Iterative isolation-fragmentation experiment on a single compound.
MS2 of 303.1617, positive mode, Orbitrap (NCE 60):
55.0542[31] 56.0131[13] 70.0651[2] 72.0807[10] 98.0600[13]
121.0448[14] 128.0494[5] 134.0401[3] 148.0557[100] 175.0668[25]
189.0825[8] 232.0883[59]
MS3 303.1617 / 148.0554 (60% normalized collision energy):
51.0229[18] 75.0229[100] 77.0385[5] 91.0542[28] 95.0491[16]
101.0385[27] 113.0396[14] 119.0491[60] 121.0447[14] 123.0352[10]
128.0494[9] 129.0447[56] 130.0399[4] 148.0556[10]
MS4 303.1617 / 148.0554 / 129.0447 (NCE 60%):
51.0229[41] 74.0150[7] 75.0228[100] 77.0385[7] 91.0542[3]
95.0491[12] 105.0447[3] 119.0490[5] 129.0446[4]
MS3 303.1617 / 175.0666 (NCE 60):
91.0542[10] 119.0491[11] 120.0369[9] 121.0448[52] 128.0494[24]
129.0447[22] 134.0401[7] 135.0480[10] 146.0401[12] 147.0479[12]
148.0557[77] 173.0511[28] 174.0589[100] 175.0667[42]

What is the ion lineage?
C16H20FN4O+, minus C6H12N2O gives C10H8FN2+
ADDUCT	[M+H]+
FORMULA	C16H19FN4O
SMILES	Cc1nccn1-c1ccc(F)cc1CNC(=O)N1CCCC1
